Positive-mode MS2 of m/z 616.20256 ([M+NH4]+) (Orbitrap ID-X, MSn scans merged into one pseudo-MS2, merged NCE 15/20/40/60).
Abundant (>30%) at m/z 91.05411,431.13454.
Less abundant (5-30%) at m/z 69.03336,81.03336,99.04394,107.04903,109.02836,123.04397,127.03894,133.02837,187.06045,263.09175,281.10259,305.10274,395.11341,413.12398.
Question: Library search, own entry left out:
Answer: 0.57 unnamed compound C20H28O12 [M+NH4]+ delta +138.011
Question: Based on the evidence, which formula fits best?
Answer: C30H30O13
Question: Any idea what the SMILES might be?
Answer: C1=CC(=O)C=CC1(O)CC(=O)OC1OC(COC(=O)CC2(O)C=CC(=O)C=C2)C(O)C(O)C1OC(=O)Cc1ccccc1
Question: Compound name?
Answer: Jacaglabroside b
Question: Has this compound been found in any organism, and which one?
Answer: Jacaranda glabra
